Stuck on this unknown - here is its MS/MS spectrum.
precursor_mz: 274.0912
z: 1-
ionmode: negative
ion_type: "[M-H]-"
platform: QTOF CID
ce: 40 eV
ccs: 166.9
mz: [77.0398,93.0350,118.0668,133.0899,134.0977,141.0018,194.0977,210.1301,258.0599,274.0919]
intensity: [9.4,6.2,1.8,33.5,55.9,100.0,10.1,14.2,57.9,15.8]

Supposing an [M-H]- ion, M works out to 274.0912 + 1.0073 = 275.0985 Da.
10 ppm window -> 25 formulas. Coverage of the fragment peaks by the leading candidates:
C7H19ClFN5OS +0.7 ppm, 86%
C6H19FN5O2PS +1.3 ppm, 60%
C15H17NO2S +1.7 ppm, 95%
C12H18FNO3S -2.4 ppm, 76%
We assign C15H17NO2S, which fits the MS/MS peaks best (+1.7 ppm; RDBE = 8).
Identify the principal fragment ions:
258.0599 C14H12NO2S-, loss of CH4
141.0018 C6H5O2S-, loss of C9H11N
134.0977 C9H12N-, loss of C6H4O2S
133.0899 C9H11N-, loss of C6H5O2S
77.0398 C6H5-, loss of C9H11NO2S
Substructure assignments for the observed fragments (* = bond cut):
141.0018 *S(=O)(=O)c1ccccc1
134.0977 *Nc1ccc(C(C)C)cc1
133.0899 *Nc1ccc(C(C)C)cc1
77.0398 *c1ccccc1
Which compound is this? N-[4-(propan-2-yl)phenyl]benzenesulfonamide, C15H17NO2S, SMILES c1cc(C(C)C)ccc1NS(=O)(=O)c1ccccc1.
